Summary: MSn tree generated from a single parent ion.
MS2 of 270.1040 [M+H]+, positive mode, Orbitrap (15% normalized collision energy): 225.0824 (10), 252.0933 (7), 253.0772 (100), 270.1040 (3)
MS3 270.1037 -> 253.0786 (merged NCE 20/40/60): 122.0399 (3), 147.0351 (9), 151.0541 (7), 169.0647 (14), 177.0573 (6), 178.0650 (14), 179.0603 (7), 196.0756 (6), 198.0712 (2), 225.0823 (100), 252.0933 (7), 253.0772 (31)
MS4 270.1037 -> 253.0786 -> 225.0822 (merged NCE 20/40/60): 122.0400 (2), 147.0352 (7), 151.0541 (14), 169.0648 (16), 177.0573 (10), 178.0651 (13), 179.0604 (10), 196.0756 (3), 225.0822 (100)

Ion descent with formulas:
C15H13FN3O+ -(H3N)-> C15H10FN2O+ -(CO)-> C14H10FN2+
Suggest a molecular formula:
C15H12FN3O
Propose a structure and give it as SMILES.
NC1N=C(c2ccccc2)c2cccc(F)c2NC1=O
